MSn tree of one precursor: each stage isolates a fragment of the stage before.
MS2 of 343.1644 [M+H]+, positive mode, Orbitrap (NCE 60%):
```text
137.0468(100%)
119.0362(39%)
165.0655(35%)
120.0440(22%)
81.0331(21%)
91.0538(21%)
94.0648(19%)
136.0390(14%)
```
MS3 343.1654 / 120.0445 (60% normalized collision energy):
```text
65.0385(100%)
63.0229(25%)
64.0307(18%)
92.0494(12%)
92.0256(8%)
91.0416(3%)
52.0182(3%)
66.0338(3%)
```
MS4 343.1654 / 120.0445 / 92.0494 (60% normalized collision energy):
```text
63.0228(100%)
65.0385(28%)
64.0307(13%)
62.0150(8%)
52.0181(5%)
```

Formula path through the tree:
C19H23N2O4+, minus C12H17NO3 gives C7H6NO+, minus CO gives C6H6N+
{"formula": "C19H22N2O4", "smiles": "CCOc1cc(C=NNc2ccccc2C(=O)O)ccc1OC(C)C"}
